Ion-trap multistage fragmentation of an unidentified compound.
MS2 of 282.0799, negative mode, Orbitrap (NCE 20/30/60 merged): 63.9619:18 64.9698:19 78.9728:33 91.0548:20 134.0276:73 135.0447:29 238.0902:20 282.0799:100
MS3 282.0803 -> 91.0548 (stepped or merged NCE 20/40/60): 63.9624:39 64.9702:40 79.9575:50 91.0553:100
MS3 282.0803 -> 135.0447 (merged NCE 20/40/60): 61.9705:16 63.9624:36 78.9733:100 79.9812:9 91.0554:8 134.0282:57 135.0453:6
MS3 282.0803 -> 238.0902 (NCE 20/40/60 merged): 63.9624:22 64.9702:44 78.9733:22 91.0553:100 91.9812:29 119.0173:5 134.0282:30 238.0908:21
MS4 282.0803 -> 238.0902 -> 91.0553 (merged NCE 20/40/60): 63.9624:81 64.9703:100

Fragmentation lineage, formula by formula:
C13H16NO4S- -(C6H9NO4S)-> C7H7-
C13H16NO4S- -(C5H9NO2S)-> C8H7O2-
C13H16NO4S- -(CO2)-> C12H16NO2S- -(C5H9NO2S)-> C7H7-
1. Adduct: [M-H]-
2. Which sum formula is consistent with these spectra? C13H17NO4S
3. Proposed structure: O=C(O)c1cccc(CCNS(=O)(=O)CC2CC2)c1
